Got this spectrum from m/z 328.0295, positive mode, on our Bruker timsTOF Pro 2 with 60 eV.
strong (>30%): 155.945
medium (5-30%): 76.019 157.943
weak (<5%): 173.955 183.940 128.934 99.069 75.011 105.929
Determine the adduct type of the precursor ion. [M+H]+. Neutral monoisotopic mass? 327.0219. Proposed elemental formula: C12H14BrN3O3. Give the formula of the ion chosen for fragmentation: C12H15BrN3O3+. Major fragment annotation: 183.940 C6H3BrNO+; 155.945 C5H3BrN+; 76.019 C5H2N+. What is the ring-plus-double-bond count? 7. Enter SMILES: NC(=O)C1(O)CCCN(C(=O)c2ccc(Br)cn2)C1.
